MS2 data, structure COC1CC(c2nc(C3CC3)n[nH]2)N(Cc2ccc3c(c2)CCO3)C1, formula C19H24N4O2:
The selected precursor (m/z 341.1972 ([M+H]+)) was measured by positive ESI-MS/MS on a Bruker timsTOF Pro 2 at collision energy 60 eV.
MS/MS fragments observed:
# tall
133.066
# medium
79.055	103.055	105.070	115.053
# short
77.037
